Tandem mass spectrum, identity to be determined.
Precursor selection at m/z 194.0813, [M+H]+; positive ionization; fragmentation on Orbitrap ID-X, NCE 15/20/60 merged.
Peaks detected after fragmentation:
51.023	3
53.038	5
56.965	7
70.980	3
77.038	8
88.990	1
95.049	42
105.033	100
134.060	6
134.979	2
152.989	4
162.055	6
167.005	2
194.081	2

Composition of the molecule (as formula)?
C10H11NO3
Ontology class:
Benzene and substituted derivatives
What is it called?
N-Benzoyl-DL-alanine
SMILES:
CC(NC(=O)c1ccccc1)C(=O)O
